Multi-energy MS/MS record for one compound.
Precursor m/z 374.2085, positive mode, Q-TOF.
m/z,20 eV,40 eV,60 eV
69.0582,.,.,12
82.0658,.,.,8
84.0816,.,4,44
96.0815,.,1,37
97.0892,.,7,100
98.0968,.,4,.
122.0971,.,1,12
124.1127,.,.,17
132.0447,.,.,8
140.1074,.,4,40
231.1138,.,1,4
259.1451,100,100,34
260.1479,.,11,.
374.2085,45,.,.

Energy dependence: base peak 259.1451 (C15H19N2O2+) at low CE -> 97.0892 (C6H11N+) at high CE.
ADDUCT: [M+H]+
FORMULA: C20H27N3O4
SMILES: C1CCCC(C(=O)N2CCOCC2)N1CC(O)COc1ccc(C#N)cc1
